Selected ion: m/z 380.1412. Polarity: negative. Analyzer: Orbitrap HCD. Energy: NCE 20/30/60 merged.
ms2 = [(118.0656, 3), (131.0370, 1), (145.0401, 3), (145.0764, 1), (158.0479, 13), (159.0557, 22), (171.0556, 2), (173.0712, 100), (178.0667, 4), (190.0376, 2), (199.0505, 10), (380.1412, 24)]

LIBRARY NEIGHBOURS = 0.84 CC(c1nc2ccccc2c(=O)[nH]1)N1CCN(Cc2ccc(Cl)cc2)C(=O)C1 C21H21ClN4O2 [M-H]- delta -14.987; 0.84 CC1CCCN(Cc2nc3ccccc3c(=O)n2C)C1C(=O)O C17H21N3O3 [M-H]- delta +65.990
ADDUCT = [M-H]-
NEUTRAL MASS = 381.1489
CANDIDATE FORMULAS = C21H20FN3O3 (-1.0 ppm), C14H25F5NO3P (-2.0 ppm), C24H19N3O2 (+2.0 ppm), C10H23ClF3N7O3 (-4.8 ppm); 46 CHNOPSFCl formulas within 5 ppm
FORMULA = C21H20FN3O3
GROUPS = amide, methoxy, benzene ring, pyrimidine, aryl fluoride
SMILES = COc1cc2c(cc1F)CCC2NC(=O)Cn1c(C)nc2ccccc2c1=O
